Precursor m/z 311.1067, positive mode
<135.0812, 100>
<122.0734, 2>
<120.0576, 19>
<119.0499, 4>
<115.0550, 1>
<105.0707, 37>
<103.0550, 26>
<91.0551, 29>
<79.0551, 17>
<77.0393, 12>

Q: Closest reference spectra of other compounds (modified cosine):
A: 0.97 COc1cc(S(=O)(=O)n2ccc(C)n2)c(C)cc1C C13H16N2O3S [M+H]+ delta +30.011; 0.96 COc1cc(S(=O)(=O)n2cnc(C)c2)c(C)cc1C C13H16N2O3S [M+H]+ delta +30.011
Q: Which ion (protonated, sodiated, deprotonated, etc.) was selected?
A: [M+H]+
Q: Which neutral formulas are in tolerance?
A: C14H18N2O4S (+2.2 ppm), C20H13F3 (+8.0 ppm), C8H18ClF3N4O3 (-8.2 ppm); 54 CHNOPSFCl formulas within 10 ppm
Q: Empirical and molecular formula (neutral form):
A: C14H18N2O4S
Q: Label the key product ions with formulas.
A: 135.0812 C9H11O+, 120.0576 C8H8O+, 119.0499 C8H7O+, 105.0707 C8H9+, 103.0550 C8H7+, 91.0551 C7H7+, 77.0393 C6H5+
Q: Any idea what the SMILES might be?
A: COc1c(C)cc(C)cc1S(=O)(=O)Nc1c(C)noc1C
Q: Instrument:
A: Bruker timsTOF Pro 2
Q: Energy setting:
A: 40 eV
Q: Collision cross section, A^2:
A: 170.9
